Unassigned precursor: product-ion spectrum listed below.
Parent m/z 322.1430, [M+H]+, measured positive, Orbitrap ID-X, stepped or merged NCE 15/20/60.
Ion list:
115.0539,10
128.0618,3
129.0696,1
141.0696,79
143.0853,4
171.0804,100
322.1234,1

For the [M+H]+ case the neutral comes to 322.1430 - 1.0073 = 321.1357 Da.
Candidates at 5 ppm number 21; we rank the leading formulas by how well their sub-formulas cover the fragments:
C15H20ClN5O +0.3 ppm, 100%
C14H20N5O2P +0.8 ppm, 100%
C20H19NO3 -2.4 ppm, 100%
C13H16FN7O2 +2.4 ppm, 100%
Rather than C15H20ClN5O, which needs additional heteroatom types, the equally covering C20H19NO3 is selected (-2.4 ppm, RDBE 12).
Proposed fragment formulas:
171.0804 C12H11O+, loss of C8H9NO2
143.0853 C11H11+, loss of C9H9NO3
141.0696 C11H9+, loss of C9H11NO3
115.0539 C9H7+, loss of C11H13NO3
Putative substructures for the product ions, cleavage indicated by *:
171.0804 *Cc1c(OC)ccc2ccccc12
143.0853 *Cc1c(*)ccc2ccccc12
141.0696 *Cc1c(*)ccc2ccccc12
Annotated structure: 4-({[(2-methoxy-1-naphthyl)methyl]amino}methyl)benzoic acid (C20H19NO3), COc1ccc2ccccc2c1CNCc1ccc(C(=O)O)cc1
